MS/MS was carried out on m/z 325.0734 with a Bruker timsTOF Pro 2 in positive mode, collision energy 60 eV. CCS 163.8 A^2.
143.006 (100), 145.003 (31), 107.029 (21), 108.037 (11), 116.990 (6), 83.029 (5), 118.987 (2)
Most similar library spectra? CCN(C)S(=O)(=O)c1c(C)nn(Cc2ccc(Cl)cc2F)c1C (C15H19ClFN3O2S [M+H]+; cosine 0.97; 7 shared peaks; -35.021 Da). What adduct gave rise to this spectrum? [M+H]+. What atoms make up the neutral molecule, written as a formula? C13H13ClF4N2O. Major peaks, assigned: 143.006 C7H5ClF+, 108.037 C7H5F+, 107.029 C7H4F+. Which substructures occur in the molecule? amide; tertiary amine; benzene ring; pyrrolidine; trifluoromethyl; aryl fluoride; aryl chloride. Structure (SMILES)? O=C(N)C1CN(Cc2ccc(Cl)cc2F)CC1C(F)(F)F.
